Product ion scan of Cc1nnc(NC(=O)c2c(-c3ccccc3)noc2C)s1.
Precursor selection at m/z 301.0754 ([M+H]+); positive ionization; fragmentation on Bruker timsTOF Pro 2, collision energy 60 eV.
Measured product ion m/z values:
# dominant
144.0448 [C9H6NO+], 116.0496 [C8H6N+], 77.0386 [C6H5+]
# intermediate
89.0387
